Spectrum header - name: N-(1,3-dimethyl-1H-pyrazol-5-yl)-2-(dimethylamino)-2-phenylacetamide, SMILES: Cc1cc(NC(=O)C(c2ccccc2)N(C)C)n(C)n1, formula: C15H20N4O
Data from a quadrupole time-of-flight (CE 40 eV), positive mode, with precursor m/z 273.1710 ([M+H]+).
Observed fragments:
LARGE (over 30%): [134.0968 [C9H12N+]]
MEDIUM (5 to 30%): [91.0546 [C7H7+], 200.1184 [C12H14N3+]]
SMALL (up to 5%): [118.0656 [C8H8N+], 159.0921 [C10H11N2+]]
